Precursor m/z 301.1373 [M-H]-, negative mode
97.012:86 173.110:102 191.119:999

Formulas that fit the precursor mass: C17H22N2OS (-2.3 ppm), C18H23O2P (+3.3 ppm), C12H25F2O4P (-4.2 ppm), C14H23FN2O2S (-6.1 ppm), C14H20F6 (-7.8 ppm); 33 CHNOPSFCl formulas within 10 ppm. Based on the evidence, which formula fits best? C17H22N2OS. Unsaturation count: 8. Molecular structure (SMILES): Cc1cc(C)cc(NC(C)C(=O)NCCc2cccs2)c1. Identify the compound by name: 2-[(3,5-dimethylphenyl)amino]-N-[2-(thiophen-2-yl)ethyl]propanamide. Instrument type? Bruker timsTOF Pro 2. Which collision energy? 20/40 eV combined. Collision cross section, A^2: 183.8.
